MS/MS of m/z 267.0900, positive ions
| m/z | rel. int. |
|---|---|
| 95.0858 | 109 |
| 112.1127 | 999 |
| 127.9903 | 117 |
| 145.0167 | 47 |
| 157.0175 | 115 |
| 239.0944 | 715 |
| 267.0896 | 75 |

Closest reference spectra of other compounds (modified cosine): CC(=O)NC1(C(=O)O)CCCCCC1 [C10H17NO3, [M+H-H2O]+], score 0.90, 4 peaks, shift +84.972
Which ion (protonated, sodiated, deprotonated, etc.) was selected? [M+H-CH3OH]+
Neutral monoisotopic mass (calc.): 298.1084
Possible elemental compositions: C14H19ClN2O3 (+1.7 ppm), C8H20ClN6O2P (+5.2 ppm), C12H16ClFN6 (-6.6 ppm); 39 CHNOPSFCl formulas within 10 ppm
Anyone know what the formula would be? C14H19ClN2O3
Which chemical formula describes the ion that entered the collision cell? C13H16ClN2O2+
Neutral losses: CO (carbon monoxide) to 239.0944
What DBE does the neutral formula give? 6
Name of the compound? methyl 1-{[(4-chloro-1H-pyrrol-2-yl)formamido]methyl}cyclohexane-1-carboxylate
SMILES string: COC(=O)C1(CNC(=O)c2cc(Cl)c[nH]2)CCCCC1
Instrument: Bruker timsTOF Pro 2
Energy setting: 20 eV
CCS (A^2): 170.4
